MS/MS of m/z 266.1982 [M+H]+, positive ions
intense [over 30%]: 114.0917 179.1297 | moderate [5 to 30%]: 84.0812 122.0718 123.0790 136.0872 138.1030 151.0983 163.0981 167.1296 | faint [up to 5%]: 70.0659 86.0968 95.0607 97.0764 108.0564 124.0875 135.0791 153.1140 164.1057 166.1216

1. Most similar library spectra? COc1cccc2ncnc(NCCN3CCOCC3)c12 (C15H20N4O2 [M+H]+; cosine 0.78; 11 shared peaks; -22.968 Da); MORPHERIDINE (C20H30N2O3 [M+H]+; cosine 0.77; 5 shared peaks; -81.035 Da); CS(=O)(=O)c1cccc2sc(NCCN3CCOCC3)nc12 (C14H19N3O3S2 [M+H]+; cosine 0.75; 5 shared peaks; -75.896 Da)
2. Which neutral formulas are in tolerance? C10H24FN5O2 (-1.8 ppm), C13H23N5O (+2.5 ppm), C11H28N3O2P (-3.7 ppm), C12H28ClN3O (-4.4 ppm); 5 CHNOPSFCl formulas within 10 ppm
3. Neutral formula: C13H23N5O
4. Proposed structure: CN(CCN1CCOCC1)c1ccnc(N(C)C)n1
5. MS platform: Bruker timsTOF Pro 2
6. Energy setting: 40 eV
7. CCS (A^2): 162.0
